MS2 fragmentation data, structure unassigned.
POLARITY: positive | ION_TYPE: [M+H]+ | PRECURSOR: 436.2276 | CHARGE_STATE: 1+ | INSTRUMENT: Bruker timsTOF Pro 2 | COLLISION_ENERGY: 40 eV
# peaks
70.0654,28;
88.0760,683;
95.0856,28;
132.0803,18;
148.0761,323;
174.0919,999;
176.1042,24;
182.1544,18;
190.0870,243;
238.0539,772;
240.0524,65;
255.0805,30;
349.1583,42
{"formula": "C22H33N3O4S", "name": "1-acetyl-N-{[1-(morpholin-4-yl)cyclohexyl]methyl}-1,2,3,4-tetrahydroquinoline-6-sulfonamide", "smiles": "CC(=O)N1CCCc2cc(S(=O)(=O)NCC3(N4CCOCC4)CCCCC3)ccc21"}
